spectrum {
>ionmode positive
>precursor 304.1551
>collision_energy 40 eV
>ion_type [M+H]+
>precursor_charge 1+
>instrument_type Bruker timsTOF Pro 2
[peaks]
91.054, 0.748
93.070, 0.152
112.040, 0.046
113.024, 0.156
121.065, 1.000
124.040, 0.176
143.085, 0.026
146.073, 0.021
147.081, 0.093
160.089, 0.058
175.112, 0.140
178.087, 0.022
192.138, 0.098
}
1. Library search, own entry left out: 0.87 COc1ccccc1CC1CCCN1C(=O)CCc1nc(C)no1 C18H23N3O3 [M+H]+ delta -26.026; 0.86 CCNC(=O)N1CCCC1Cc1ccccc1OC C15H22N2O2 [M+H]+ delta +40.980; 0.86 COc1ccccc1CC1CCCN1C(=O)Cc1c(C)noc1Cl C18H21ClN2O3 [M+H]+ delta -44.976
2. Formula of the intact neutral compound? C17H21NO4
3. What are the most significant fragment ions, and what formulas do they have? 124.040 C6H6NO2+, 121.065 C8H9O+, 91.054 C7H7+
4. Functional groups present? carboxylic acid, amide, methoxy, benzene ring, pyrrolidine
5. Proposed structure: COc1ccccc1CC1CCCN1C(=O)C1CC1C(=O)O
